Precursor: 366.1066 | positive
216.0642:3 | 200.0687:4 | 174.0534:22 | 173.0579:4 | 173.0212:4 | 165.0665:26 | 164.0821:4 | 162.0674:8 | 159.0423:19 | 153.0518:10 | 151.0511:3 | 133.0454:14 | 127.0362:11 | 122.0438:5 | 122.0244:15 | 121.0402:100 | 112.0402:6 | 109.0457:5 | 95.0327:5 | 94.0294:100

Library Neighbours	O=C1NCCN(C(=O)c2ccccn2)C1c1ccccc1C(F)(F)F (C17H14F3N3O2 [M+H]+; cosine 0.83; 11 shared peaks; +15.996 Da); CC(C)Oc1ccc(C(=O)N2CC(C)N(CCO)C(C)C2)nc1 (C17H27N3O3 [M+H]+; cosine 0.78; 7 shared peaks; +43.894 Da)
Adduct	[M+H]+
Formula	C17H14F3N3O3
Precursor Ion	C17H15F3N3O3+
Smiles	c1(C2C(=O)NCCN2C(=O)c2ncccc2O)ccc(C(F)(F)F)cc1
Name	4-(3-hydroxypyridine-2-carbonyl)-3-[4-(trifluoromethyl)phenyl]piperazin-2-one
Instrument	Bruker timsTOF Pro 2
Collision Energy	60 eV
Ccs	179.0
